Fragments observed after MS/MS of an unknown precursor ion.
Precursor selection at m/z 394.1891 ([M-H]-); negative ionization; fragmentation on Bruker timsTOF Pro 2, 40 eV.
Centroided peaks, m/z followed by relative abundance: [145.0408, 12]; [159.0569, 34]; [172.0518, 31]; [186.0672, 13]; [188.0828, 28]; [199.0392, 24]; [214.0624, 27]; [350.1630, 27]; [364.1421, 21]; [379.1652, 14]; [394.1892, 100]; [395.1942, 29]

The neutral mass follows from [M-H]- as 394.1891 + 1.0073 = 395.1964 Da.
Tolerance 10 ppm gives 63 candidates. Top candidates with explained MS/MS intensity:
C18H26FN5O4 -1.3 ppm, 89%
C21H25N5O3 +1.6 ppm, 89%
C16H26ClN9O +3.8 ppm, 89%
C15H26N9O2P +4.2 ppm, 89%
C16H34ClN5S2 +5.0 ppm, 89%
Result: C21H25N5O3 (+1.6 ppm, RDBE 12). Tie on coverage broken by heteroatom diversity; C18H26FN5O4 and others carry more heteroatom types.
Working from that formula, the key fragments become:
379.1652 C20H21N5O3-, loss of a methyl radical (CH3)
364.1421 C19H18N5O3-, loss of C2H6
350.1630 C19H20N5O2-, loss of C2H4O
214.0624 C11H8N3O2-, loss of C10H16N2O
188.0828 C10H10N3O-, loss of C11H14N2O2
186.0672 C10H8N3O-, loss of C11H16N2O2
172.0518 C9H6N3O-, loss of C12H18N2O2
159.0569 C9H7N2O-, loss of C12H17N3O2
145.0408 C8H5N2O-, loss of C13H19N3O2
Rough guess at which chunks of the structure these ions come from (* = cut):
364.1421 *n1nc2c(c1C(=O)N(C)Cc1nc3ccccc3c(=O)[nH]1)CC(C)OC2C
214.0624 *C(=O)N(C)Cc1nc2ccccc2c(=O)[nH]1
188.0828 *N(C)Cc1nc2ccccc2c(=O)[nH]1
186.0672 *N(C)Cc1nc2ccccc2c(=O)[nH]1
The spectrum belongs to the C21H25N5O3 compound CCn1nc2c(c1C(=O)N(C)Cc1nc3ccccc3c(=O)[nH]1)CC(C)OC2C.
